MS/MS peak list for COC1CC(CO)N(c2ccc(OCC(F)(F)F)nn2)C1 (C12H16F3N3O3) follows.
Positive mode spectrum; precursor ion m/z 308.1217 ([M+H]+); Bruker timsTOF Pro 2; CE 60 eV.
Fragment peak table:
79.029 / 15 [C4H3N2+] | 80.050 / 14 [C5H6N+] | 93.045 / 20 | 104.050 / 12 | 107.048 / 56 | 111.043 / 19 | 118.066 / 30 | 120.056 / 12 [C6H6N3+] | 122.036 / 18 | 124.051 / 12 [C5H6N3O+] | 134.036 / 15 | 135.042 / 21 | 136.051 / 42 [C6H6N3O+] | 146.072 / 23 [C8H8N3+] | 147.079 / 13 | 148.051 / 16 | 174.067 / 13 [C9H8N3O+] | 177.027 / 13 [C6H4F3N2O+] | 206.054 / 15 [C7H7F3N3O+] | 218.054 / 100 [C8H7F3N3O+]
CCS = 165.7
